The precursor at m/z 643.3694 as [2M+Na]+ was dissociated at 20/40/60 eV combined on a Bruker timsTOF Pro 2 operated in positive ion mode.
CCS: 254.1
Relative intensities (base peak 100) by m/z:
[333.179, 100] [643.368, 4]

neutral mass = 310.1893
formula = C16H26N2O4
fragments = 333.179 C16H26N2NaO4+
